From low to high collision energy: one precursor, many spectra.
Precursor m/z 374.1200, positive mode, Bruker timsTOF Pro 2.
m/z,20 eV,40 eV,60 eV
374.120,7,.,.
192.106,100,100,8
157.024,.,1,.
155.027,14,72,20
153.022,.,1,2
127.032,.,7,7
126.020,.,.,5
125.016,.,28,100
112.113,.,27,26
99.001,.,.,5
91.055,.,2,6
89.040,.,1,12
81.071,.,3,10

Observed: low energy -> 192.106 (C8H18NO2S+) base peak; high energy -> 125.016 (C7H6Cl+) base peak.
ADDUCT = [M+H]+
FRAGMENTS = 192.106 C8H18NO2S+, 155.027 C8H8ClO+, 125.016 C7H6Cl+, 112.113 C7H14N+, 89.040 C7H5+, 81.071 C6H9+
FORMULA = C17H24ClNO4S
SMILES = COc1ccc(Cl)cc1CC(=O)N(C)C1CCCCC1S(C)(=O)=O
